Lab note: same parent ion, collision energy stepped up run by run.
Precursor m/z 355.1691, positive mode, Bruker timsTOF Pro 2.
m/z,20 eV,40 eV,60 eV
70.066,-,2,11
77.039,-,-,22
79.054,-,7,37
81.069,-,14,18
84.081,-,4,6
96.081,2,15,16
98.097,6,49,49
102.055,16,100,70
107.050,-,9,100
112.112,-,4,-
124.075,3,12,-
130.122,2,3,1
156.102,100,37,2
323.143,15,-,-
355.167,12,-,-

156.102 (C8H14NO2+) dominates at low energy and 107.050 (C7H7O+) at high energy.
Ionization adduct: [M+H]+. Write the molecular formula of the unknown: C17H26N2O4S. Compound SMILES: CCS(=O)(=O)c1ccc(CNC(=O)N2CCCC(OC)CC2)cc1.
